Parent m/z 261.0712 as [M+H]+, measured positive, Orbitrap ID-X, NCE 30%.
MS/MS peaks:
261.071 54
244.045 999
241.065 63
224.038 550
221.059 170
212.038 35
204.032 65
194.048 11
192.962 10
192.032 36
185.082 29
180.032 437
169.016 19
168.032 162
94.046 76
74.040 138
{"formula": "C10H11ClF2N4", "smiles": "FC(F)(CN)CNc1nc(C)c(C#N)cc1Cl"}
